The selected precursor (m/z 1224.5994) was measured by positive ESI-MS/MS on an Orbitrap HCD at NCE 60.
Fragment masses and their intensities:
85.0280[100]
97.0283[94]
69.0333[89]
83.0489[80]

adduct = [M+NH4]+
neutral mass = 1206.5669
precursor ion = C57H94NO27+
fragments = 97.0283 C5H5O2+, 85.0280 C4H5O2+, 69.0333 C4H5O+
formula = C57H90O27
smiles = CC1OC(OC2C(OC(=O)C34CCC(C)(C)CC3C3=CCC5C6(C)CC(O)C(OC7OC(CO)C(O)C(O)C7OC7OCC(O)C(O)C7O)C(C)(C(=O)O)C6CCC5(C)C3(C)CC4)OCC(O)C2O)C(O)C(O)C1OC1OCC(O)C(O)C1O
